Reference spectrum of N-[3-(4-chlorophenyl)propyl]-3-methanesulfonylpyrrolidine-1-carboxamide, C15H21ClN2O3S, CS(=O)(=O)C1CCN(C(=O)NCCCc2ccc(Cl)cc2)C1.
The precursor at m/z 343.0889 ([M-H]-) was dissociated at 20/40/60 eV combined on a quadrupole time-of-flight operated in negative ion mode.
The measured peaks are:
tall at m/z 78.986 [CH3O2S-] / 211.064 [C10H12ClN2O-].
medium at m/z 63.963 [O2S-].
short at m/z 148.044 [C5H10NO2S-] / 343.091 [C15H20ClN2O3S-].
CCS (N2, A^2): 183.3
